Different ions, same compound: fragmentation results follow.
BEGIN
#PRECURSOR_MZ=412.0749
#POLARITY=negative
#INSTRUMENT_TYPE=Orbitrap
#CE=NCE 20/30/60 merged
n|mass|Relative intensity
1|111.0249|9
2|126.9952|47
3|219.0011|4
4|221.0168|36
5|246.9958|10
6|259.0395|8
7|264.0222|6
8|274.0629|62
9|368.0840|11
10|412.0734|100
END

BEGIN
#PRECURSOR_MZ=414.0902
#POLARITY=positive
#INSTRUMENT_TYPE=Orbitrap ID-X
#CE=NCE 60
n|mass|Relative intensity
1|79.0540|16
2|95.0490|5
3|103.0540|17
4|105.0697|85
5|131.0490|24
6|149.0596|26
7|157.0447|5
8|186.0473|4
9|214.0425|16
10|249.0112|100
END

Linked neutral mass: 413.0822 from 412.0749 as [M-H]-, 413.0829 from 414.0902 as [M+H]+
1. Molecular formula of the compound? C22H17ClFNO4
2. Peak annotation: from the [M-H]- precursor, 368.0840 C21H16ClFNO2-; 274.0629 C15H13ClNO2-; 126.9952 C6H4ClO-; 111.0249 C6H4FO-
3. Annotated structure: CC(NC(=O)c1cc(Cl)ccc1Oc1ccc(F)cc1)c1ccc(C(=O)O)cc1
